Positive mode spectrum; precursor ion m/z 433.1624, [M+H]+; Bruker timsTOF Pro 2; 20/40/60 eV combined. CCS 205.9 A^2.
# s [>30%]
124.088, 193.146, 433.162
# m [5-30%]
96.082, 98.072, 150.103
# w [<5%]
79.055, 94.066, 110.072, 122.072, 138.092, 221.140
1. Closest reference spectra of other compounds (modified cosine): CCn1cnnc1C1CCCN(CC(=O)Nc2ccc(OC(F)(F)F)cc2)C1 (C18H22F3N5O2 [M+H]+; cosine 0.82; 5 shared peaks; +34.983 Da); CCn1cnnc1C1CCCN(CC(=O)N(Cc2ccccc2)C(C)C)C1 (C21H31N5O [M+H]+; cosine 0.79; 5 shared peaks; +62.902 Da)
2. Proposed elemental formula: C20H22F2N6OS
3. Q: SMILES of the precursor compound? CC(C(=O)Nc1nc(-c2ccc(F)c(F)c2)cs1)N1CCN(c2nccn2C)CC1
4. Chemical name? N-[4-(3,4-difluorophenyl)-1,3-thiazol-2-yl]-2-[4-(1-methyl-1H-imidazol-2-yl)piperazin-1-yl]propanamide
